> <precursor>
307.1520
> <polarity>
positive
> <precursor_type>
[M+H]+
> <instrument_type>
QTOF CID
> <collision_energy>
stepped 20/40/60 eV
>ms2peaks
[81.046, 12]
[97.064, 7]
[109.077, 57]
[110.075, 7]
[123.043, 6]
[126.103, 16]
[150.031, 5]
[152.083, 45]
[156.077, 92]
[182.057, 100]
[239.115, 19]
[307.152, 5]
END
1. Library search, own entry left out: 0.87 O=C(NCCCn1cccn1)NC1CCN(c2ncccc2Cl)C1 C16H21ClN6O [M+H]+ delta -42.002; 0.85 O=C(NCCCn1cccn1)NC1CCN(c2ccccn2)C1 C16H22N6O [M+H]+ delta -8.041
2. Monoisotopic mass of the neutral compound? 306.1440
3. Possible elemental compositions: C8H21F3N6OS (-0.8 ppm), C13H18N6O3 (+2.2 ppm), C8H19ClN10O (+5.0 ppm), C21H19FO (+8.9 ppm); 30 CHNOPSFCl formulas within 10 ppm
4. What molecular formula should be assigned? C13H18N6O3
5. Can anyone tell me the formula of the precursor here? C13H19N6O3+
6. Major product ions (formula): 239.115 C10H15N4O3+; 182.057 C7H8N3O3+; 156.077 C6H10N3O2+; 152.083 C7H10N3O+; 150.031 C6H4N3O2+; 126.103 C6H12N3+; 109.077 C6H9N2+; 81.046 C4H5N2+
7. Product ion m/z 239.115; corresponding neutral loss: C3H4N2
8. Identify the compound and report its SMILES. COC(=O)c1cc(NC(=O)NCCCn2cccn2)nn1C
